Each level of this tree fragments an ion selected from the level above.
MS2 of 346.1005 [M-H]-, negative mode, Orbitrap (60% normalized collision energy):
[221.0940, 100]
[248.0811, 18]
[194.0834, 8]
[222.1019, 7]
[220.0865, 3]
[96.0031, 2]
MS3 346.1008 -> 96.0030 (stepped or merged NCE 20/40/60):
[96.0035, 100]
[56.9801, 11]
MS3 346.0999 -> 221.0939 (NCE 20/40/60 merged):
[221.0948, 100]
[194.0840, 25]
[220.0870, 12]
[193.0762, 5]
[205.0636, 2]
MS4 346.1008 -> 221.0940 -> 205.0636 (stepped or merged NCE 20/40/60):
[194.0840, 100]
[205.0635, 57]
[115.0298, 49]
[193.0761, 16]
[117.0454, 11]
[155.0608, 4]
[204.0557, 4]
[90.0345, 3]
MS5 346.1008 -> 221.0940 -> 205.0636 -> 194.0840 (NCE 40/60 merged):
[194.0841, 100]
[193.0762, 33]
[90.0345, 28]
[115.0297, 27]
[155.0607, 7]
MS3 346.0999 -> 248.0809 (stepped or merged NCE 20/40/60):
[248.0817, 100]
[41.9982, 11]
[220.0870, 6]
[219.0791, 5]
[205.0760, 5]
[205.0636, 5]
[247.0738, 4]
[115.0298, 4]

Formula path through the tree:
C20H16N3OS- -(C15H12N3O)-> C5H4S-
Q: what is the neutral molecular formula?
C20H17N3OS
Structure, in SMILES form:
c1ccc(CC(=O)Nc2ccc(-c3nc4ccc(C)cc4[nH]3)cc2)s1
What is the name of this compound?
N-[4-(5-methyl-1H-benzimidazol-2-yl)phenyl]-2-(2-thienyl)acetamide
